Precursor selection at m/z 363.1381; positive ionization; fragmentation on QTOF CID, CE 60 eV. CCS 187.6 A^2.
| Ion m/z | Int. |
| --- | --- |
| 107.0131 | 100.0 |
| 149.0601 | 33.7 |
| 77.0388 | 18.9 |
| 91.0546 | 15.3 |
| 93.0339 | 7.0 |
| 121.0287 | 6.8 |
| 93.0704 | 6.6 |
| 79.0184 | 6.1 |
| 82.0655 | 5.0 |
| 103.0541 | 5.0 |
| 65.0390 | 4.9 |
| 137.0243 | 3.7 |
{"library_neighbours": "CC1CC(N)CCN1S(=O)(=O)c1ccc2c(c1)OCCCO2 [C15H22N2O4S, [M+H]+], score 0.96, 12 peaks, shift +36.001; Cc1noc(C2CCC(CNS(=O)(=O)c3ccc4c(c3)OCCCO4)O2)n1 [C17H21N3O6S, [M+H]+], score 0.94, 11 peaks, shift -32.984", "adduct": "[M+H]+", "candidate_formulas": "C10H22Cl2F2N8 (-1.2 ppm), C18H22N2O4S (+2.2 ppm), C15H24ClFN4OS (-9.7 ppm); 103 CHNOPSFCl formulas within 10 ppm", "formula": "C18H22N2O4S", "precursor_ion": "C18H23N2O4S+", "fragments": "149.0601 C9H9O2+, 107.0131 C6H3O2+, 77.0388 C6H5+", "groups": "sulfonamide, benzene ring, piperidine", "smiles": "C1CN(S(=O)(=O)c2ccc3c(c2)OCCCO3)CCC1n1cccc1"}
